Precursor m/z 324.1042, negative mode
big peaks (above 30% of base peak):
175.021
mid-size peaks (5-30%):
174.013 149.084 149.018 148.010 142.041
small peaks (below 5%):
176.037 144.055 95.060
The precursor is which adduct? [M-H]-. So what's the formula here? C15H15N7S. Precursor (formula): C15H14N7S-. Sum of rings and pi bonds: 12. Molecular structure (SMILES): c1cncc(-c2cn3nc(NCc4cn(C)nc4C)sc3n2)c1. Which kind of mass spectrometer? Bruker timsTOF Pro 2. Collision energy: 40 eV. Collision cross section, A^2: 184.7.
